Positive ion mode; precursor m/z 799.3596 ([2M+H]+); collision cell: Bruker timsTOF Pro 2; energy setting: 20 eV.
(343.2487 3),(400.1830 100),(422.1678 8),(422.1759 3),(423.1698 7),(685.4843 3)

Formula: C22H23F2N3O2
Fragments: 400.1830 C22H24F2N3O2+
